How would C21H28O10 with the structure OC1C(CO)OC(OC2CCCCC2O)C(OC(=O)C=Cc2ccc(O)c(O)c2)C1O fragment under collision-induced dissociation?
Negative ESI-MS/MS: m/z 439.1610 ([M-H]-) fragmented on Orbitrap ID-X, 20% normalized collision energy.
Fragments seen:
m=439.1590 i=1000
m=161.0244 i=207
m=179.0349 i=28
